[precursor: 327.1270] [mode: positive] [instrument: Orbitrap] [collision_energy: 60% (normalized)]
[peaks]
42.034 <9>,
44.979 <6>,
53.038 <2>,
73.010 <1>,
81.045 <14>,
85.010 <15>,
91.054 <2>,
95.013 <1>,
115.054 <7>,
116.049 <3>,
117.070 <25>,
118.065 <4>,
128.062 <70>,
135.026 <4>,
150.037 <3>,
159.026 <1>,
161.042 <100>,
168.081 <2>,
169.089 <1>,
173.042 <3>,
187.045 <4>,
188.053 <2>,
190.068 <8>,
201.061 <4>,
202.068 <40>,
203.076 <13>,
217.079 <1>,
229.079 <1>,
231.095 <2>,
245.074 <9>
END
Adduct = [M+H]+
Neutral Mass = 326.1201
Candidate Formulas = C16H20ClFN2O2 (0.0 ppm), C17H18N4OS (-1.3 ppm), C11H17F3N4O4 (-1.4 ppm), C16H22O5S (+2.8 ppm), C12H22O10 (-4.8 ppm); 26 CHNOPSFCl formulas within 5 ppm
Formula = C17H18N4OS
Fragments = 245.074 C13H13N2OS+; 203.076 C12H13NS+; 202.068 C12H12NS+; 81.045 C4H5N2+; 42.034 C2H4N+
Rdbe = 11
Groups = amide; benzene ring; pyrazole; thiazole
Smiles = Cc1ccccc1-c1nc(C)c(CNC(=O)Cn2cccn2)s1
